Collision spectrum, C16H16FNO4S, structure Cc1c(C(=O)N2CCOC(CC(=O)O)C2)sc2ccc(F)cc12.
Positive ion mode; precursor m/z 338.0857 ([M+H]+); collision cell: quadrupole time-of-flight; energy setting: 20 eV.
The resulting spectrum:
128.0709 / 5 <C6H10NO2+>
193.0124 / 100 <C10H6FOS+>
195.0090 / 5
338.0863 / 7 <C16H17FNO4S+>
